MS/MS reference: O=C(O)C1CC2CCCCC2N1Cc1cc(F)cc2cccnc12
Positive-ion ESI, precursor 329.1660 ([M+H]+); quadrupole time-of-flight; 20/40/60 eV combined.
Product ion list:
133.0455[8] 134.0418[3] 140.0503[6] 159.0489[3] 160.0570[100] 162.0720[2] 283.1617[14] 329.1681[84]
Ion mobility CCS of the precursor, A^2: 169.8
